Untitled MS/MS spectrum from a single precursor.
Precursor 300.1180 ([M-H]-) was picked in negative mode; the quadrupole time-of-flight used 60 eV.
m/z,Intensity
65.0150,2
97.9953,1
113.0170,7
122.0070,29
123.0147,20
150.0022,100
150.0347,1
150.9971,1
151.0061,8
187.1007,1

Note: [M-H]- assumed; M = 300.1180 + 1.0073 = 301.1253 Da.
How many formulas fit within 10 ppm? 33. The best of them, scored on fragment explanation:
C16H19N3OS +1.3 ppm, 100%
C9H16FN9S +6.4 ppm, 95%
C13H23N3OS2 -9.9 ppm, 95%
Looks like C16H19N3OS is the answer: fragments fit, +1.3 ppm, RDBE 9.
So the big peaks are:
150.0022 C7H4NOS-, loss of C9H14N2
123.0147 C6H5NS-, loss of C10H13N2O
122.0070 C6H4NS-, loss of C10H14N2O
113.0170 C4H5N2S-, loss of C12H13NO
Structural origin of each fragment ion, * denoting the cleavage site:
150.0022 *Sc1ccc(NC(*)=O)cc1
123.0147 *Nc1ccc(S*)cc1
122.0070 *Nc1ccc(S*)cc1
113.0170 *Sc1nccn1C
The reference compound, Cn1ccnc1Sc1ccc(NC(=O)C2CCCC2)cc1, has the formula C16H19N3OS.
